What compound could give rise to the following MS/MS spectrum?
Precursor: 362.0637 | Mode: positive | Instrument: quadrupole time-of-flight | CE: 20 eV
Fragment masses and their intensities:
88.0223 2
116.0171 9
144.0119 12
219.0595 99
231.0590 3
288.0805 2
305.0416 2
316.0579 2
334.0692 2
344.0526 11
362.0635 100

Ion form [M+H]+; neutral M computed as 362.0637 - 1.0073 = 361.0564.
At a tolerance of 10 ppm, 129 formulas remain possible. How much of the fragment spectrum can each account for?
C9H21ClN5O2PS2 +0.4 ppm, 100%
C12H18ClF2NO5S +0.5 ppm, 100%
C13H16FN3O4S2 -0.6 ppm, 100%
C10H14F3N3O6S +2.4 ppm, 100%
C16H15N3O3S2 +2.6 ppm, 100%
Tie-break: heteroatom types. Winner C16H15N3O3S2 (+2.6 ppm, RDBE 11); runner-up C13H16FN3O4S2 needs more element kinds.
Annotated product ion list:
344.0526 C16H14N3O2S2+, loss of water (H2O)
219.0595 C11H11N2OS+, loss of C5H5NO2S
144.0119 C5H6NO2S+, loss of C11H10N2OS
116.0171 C4H6NOS+, loss of C12H10N2O2S
Suggested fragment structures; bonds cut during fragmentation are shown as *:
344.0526 *CCc1cc(-c2csc(NC(=O)CN3CSCC3=O)n2)ccc1*
219.0595 *Nc1nc(-c2ccc3c(c2)CCO3)cs1
144.0119 *C(=O)CN1CSCC1=O
116.0171 *CN1CSCC1=O
This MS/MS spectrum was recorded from O=C(CN1CSCC1=O)Nc1nc(-c2ccc3c(c2)CCO3)cs1, which has the formula C16H15N3O3S2.
